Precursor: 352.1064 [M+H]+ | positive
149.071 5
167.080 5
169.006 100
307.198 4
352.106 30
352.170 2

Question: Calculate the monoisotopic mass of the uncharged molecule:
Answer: 351.0986
Question: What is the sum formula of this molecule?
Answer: C16H18ClN3O4
Question: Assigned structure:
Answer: COc1cc(C(=O)NC2COCC2Oc2cnn(C)c2)ccc1Cl
Question: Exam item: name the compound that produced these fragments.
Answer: 4-chloro-3-methoxy-N-[(3S,4S)-4-[(1-methyl-1H-pyrazol-4-yl)oxy]oxolan-3-yl]benzamide
Question: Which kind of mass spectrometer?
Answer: Bruker timsTOF Pro 2
Question: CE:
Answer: 20 eV
Question: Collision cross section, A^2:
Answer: 181.1
